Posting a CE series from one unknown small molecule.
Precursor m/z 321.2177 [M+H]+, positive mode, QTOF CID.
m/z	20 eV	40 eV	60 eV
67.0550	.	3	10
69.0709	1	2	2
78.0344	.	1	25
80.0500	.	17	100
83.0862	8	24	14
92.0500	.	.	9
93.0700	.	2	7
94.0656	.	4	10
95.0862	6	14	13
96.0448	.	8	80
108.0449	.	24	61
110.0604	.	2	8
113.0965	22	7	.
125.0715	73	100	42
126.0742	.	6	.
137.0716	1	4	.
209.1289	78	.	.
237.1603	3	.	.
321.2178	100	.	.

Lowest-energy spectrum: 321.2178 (C18H29N2O3+) on top. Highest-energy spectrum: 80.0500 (C5H6N+) on top.
1. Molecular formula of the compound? C18H28N2O3
2. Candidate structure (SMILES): CC1(C)COCCC1NCc1ccnc(OC2CCOCC2)c1
